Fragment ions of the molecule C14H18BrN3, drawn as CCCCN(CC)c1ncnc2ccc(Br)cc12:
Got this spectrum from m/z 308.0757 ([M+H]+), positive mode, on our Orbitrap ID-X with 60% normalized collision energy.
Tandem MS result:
Small peaks (below 5%): 57.0698 [C4H9+]; 145.0635; 208.9710 [C8H6BrN2+]; 222.9867; 235.9818 [C9H7BrN3+]; 249.9975 [C10H9BrN3+]; 264.0133 [C11H11BrN3+]; 308.0752 [C14H19BrN3+]
Mid-size peaks (5-30%): 196.9707; 206.9553 [C8H4BrN2+]
Big peaks (above 30% of base peak): 223.9819 [C8H7BrN3+]; 252.0130 [C10H11BrN3+]
